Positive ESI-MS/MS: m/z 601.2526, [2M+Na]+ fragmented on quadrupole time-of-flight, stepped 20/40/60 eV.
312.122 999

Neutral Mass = 289.1314
Formula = C16H19NO4
Precursor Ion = C32H38N2NaO8+
Fragments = 312.122 C16H19NNaO4+
